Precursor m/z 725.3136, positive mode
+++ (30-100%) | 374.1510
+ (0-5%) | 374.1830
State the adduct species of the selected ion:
[2M+Na]+
Q: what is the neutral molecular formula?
C17H25N3O3S
Top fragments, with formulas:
374.1510 C17H25N3NaO3S+
Instrument:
Bruker timsTOF Pro 2
CE:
40 eV
CCS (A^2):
259.9
